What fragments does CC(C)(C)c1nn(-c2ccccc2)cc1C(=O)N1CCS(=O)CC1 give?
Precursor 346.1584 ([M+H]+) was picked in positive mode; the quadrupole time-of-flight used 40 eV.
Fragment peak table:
346.159 : 247
296.175 : 98
270.160 : 116
245.129 : 999
227.119 : 935
199.124 : 123
189.066 : 142
185.108 : 231
171.056 : 524
158.084 : 156
145.077 : 104
144.046 : 128
CCS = 184.4
